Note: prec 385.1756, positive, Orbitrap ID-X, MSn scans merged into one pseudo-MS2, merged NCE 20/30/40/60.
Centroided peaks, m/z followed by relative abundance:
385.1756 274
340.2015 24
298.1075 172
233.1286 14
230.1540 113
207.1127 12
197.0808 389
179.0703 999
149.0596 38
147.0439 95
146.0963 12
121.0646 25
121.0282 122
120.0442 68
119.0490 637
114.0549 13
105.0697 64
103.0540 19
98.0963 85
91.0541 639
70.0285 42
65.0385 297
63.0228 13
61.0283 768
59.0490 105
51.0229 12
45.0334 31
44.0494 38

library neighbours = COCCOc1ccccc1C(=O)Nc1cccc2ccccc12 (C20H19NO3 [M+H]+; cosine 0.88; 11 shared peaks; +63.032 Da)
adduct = [M+H]+
neutral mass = 384.1685
candidate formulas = C21H24N2O5 (-0.5 ppm), C27H22F2 (-1.6 ppm), C16H25ClN6O3 (+1.7 ppm), C16H24F4N2O4 (+2.9 ppm), C10H26ClN10O2P (+4.4 ppm); 44 CHNOPSFCl formulas within 5 ppm
formula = C21H24N2O5
rdbe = 11
groups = amide, methoxy, benzene ring, morpholine
smiles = c1(OCCOC)ccccc1C(=O)Nc1ccc(C(=O)N2CCOCC2)cc1
name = 2-(2-methoxyethoxy)-N-[4-(4-morpholinylcarbonyl)phenyl]benzamide
